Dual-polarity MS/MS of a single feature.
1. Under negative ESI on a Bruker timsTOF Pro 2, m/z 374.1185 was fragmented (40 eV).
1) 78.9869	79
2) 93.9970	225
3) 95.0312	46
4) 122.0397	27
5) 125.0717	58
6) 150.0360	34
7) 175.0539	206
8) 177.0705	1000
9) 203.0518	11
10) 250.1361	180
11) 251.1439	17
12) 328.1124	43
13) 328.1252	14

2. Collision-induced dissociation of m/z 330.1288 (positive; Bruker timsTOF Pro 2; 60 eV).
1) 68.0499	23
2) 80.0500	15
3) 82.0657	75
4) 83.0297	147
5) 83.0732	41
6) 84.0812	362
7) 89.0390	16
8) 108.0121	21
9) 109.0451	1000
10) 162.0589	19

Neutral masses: 329.1203 from 374.1185 as [M+HCOO]-, 329.1215 from 330.1288 as [M+H]+.
1. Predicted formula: C14H20FN3O3S
2. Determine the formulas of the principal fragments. from the [M+H]+ precursor, 109.0451 C7H6F+; 84.0812 C5H10N+; 83.0732 C5H9N+; 82.0657 C5H8N+
3. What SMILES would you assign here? CS(=O)(=O)N1CCC(CNC(=O)NCc2ccc(F)cc2)C1
4. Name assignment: 1-[(4-fluorophenyl)methyl]-3-[(1-methanesulfonylpyrrolidin-3-yl)methyl]urea
